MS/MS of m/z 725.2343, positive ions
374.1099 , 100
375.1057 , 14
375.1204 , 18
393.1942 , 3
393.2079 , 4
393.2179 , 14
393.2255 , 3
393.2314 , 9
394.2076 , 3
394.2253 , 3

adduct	[2M+Na]+
neutral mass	351.1219
formula	C19H17N3O4
instrument	Bruker timsTOF Pro 2
collision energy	20 eV
ccs	252.9
